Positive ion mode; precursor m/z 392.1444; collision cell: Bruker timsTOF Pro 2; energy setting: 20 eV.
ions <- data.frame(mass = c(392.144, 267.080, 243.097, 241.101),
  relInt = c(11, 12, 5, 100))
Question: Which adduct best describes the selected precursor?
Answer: [M+H]+
Question: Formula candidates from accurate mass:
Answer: C19H22FN3O3S (+1.4 ppm), C14H31ClNO5PS (+5.7 ppm), C17H22ClN7S (+6.5 ppm); 123 CHNOPSFCl formulas within 10 ppm
Question: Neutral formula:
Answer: C19H22FN3O3S
Question: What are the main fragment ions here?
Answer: 267.080 C12H15N2O3S+
Question: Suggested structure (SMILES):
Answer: O=C(NCc1cccc(F)c1)N1CCCN(S(=O)(=O)c2ccccc2)CC1
